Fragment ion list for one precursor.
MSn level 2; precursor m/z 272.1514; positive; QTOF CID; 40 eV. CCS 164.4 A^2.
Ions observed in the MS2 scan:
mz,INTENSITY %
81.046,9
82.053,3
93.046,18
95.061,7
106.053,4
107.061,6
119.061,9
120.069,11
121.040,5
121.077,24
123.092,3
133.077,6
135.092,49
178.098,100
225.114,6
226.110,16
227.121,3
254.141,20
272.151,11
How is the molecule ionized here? [M+H]+. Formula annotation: C14H17N5O. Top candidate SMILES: Cc1cnc(C(=O)NCC2CCn3ccnc3C2)cn1.
